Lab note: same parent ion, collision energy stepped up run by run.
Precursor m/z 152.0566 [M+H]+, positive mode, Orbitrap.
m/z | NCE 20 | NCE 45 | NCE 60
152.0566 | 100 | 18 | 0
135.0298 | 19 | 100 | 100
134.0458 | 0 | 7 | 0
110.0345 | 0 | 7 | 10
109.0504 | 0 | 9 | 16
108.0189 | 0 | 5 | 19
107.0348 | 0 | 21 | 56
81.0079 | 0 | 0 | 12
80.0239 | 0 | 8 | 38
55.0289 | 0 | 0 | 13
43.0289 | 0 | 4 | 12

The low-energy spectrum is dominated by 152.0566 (C5H6N5O+), the high-energy spectrum by 135.0298 (C5H3N4O+).
{"fragments": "135.0298 C5H3N4O+, 109.0504 C4H5N4+, 107.0348 C4H3N4+", "formula": "C5H5N5O", "smiles": "Nc1[nH]c(=O)nc2nc[nH]c12", "name": "Isoxanthopterin"}
